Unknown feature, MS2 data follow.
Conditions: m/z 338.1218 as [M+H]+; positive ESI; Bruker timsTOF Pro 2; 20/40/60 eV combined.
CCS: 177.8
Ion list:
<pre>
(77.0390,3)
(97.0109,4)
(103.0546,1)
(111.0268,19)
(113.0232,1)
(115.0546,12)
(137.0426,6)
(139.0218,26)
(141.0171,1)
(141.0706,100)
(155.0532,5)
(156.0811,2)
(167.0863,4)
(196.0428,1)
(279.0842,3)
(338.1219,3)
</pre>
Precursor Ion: C20H20NO2S+
Formula: C20H19NO2S
Groups: amide; benzene ring; thiophene
Smiles: N(Cc1ccc2ccccc2c1)C(=O)CC1OCCc2ccsc21
